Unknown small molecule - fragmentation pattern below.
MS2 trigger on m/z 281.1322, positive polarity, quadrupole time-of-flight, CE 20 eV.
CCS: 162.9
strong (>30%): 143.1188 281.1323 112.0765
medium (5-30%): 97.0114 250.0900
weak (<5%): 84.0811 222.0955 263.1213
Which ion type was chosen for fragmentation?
[M+H]+
Proposed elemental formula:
C14H20N2O2S
Substructures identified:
amide; piperidine; thiophene
Compound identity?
N-methyl-1-[3-(thiophen-2-yl)propanoyl]piperidine-4-carboxamide
Report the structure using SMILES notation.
CNC(=O)C1CCN(C(=O)CCc2cccs2)CC1
